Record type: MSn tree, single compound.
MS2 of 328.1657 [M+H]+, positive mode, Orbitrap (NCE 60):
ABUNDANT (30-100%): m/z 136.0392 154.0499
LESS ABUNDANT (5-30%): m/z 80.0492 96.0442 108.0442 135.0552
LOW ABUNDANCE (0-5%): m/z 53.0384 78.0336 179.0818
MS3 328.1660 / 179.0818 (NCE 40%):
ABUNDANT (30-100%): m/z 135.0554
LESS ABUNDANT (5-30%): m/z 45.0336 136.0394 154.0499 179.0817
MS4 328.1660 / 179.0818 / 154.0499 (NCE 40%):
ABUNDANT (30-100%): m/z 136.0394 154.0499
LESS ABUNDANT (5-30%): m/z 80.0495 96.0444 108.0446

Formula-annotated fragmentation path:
C18H22N3O3+, minus C9H11NO gives C9H11N2O2+
formula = C18H21N3O3
smiles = COc1ccccc1N1CCN(C(=O)c2cccn(C)c2=O)CC1
